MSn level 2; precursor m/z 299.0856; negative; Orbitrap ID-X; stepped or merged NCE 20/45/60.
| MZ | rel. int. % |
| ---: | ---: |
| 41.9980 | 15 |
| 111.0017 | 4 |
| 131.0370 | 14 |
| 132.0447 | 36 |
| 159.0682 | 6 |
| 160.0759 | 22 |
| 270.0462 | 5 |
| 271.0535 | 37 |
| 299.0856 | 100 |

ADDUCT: [M-H]-
NEUTRAL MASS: 300.0932
FORMULA: C16H16N2O2S
SMILES: CCN1C(=O)Cc2cc(C(=O)NCc3cccs3)ccc21
NAME: 1-ETHYL-2-OXO-N-[(THIOPHEN-2-YL)METHYL]-2,3-DIHYDRO-1H-INDOLE-5-CARBOXAMIDE
